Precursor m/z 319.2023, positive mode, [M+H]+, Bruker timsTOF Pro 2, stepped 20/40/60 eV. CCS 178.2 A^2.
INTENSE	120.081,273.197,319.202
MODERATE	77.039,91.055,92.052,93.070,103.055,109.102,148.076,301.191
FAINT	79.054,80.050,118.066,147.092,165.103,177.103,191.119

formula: C18H26N2O3
groups: carboxylic acid, amide, pyridine, piperidine
smiles: CC(C)c1ccc(C(=O)N2CCCC(C(C)(C)C(=O)O)C2)nc1
